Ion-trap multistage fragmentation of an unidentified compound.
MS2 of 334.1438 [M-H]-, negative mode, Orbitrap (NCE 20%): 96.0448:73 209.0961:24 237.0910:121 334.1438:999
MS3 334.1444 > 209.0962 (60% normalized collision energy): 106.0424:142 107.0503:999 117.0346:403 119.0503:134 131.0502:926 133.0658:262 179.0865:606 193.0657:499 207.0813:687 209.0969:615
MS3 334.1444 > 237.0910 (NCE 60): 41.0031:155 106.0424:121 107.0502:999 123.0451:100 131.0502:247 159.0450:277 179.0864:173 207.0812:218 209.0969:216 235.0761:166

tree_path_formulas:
C21H20NO3- -(C6H7NO2)-> C15H13O-
C21H20NO3- -(C5H7NO)-> C16H13O2-
{"formula": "C21H21NO3", "smiles": "Cc1ccc(O)c(C(CC(=O)NCc2ccco2)c2ccccc2)c1"}
